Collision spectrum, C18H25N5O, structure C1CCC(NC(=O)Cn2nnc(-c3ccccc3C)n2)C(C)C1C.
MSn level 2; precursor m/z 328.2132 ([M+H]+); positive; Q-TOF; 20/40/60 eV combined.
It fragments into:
328.2133: 100 C18H26N5O+, 285.1965: 5, 175.0871: 5, 168.1386: 22 C10H18NO+, 118.0651: 10 C8H8N+, 111.1169: 16 C8H15+, 109.1014: 20 C8H13+, 69.0699: 11 C5H9+
